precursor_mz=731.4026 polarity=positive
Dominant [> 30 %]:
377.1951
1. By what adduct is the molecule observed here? [2M+Na]+
2. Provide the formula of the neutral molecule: C20H26N4O2
3. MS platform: Bruker timsTOF Pro 2
4. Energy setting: 60 eV
5. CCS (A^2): 268.9
